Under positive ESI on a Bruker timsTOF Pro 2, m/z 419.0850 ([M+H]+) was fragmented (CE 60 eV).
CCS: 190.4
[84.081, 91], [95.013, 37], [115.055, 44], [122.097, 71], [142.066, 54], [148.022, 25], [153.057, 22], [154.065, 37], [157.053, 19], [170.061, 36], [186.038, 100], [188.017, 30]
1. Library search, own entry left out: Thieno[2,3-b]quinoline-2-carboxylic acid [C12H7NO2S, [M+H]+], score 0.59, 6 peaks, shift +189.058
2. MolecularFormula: C18H18N4O4S2
3. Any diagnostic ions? 84.081 = tetrahydropyridinium (piperidine type)
4. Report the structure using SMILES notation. c1snnc1-c1ccc(NC(=O)c2ccc(S(=O)(=O)N3CCCCC3)o2)cc1
